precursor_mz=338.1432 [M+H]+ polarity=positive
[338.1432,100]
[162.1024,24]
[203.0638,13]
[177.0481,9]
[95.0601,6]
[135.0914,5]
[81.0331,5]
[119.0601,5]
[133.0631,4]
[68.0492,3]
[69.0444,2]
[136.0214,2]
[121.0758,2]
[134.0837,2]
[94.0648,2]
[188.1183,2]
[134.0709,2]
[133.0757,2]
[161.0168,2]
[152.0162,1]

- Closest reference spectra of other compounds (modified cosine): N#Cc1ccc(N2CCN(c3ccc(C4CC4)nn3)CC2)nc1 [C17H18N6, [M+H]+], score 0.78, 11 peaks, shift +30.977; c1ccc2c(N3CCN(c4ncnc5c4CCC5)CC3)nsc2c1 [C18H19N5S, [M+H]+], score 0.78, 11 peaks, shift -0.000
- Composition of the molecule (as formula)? C18H19N5S
- Precursor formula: C18H20N5S+
- Which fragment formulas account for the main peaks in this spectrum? 203.0638 C11H11N2S+, 177.0481 C9H9N2S+, 162.1024 C9H12N3+, 133.0631 C7H7N3+, 119.0601 C7H7N2+, 68.0492 C4H6N+
- Which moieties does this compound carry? benzene ring, piperazine, pyrimidine
- Annotation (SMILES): c1ccc2c(N3CCN(c4ccnc(C5CC5)n4)CC3)nsc2c1
- MS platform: Orbitrap ID-X
- Energy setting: merged NCE 20/60
